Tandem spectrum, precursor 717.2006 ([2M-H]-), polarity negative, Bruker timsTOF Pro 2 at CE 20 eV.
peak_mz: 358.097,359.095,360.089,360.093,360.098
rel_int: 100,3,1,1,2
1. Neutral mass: 359.1037
2. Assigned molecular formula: C18H18ClN3O3
3. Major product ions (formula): 358.097 C18H17ClN3O3-
